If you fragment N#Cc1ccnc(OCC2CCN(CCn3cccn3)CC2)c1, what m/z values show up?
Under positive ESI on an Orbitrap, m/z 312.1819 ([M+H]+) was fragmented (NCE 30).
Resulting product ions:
strong (>30%): 124.1119 [C8H14N+] 192.1495 [C11H18N3+]
medium (5-30%): 95.0603 [C5H7N2+] 244.1445 [C14H18N3O+]
weak (<5%): 135.0440 175.0479 312.1813 [C17H22N5O+]
